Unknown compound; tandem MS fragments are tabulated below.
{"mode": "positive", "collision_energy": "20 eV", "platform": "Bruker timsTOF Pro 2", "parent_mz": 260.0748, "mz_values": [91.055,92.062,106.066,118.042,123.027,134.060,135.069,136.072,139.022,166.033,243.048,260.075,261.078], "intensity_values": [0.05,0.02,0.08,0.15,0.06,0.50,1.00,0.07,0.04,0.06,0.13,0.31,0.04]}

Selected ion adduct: [M+H]+. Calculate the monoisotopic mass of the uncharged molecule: 259.0667. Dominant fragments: 243.048 C14H11O2S+; 135.069 C8H9NO+; 134.060 C8H8NO+; 118.042 C8H6O+; 106.066 C7H8N+. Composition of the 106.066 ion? C7H8N+. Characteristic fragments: 91.055 = benzyl/tropylium. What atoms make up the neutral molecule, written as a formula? C14H13NO2S. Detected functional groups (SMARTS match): amide; phenol; thioether; benzene ring. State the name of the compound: 4-{[(4-hydroxyphenyl)sulfanyl]methyl}benzamide. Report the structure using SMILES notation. NC(=O)c1ccc(CSc2ccc(O)cc2)cc1.
